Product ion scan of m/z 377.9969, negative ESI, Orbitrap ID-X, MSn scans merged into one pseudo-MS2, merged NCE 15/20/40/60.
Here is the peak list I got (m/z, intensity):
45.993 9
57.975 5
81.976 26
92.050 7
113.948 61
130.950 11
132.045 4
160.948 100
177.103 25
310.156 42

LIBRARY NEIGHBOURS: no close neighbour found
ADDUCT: [M-H]-
NEUTRAL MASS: 379.0045
FORMULA: C13H9N5O5S2
FRAGMENTS: 160.948 C3HN2O2S2-, 130.950 C3HNOS2-, 113.948 C3NS2-, 81.976 C3NS-, 45.993 NO2-
SMILES: O=c1[nH]nc(Sc2ncc([N+](=O)[O-])s2)n1-c1ccc2c(c1)OCCO2
NAME: BI-78D3
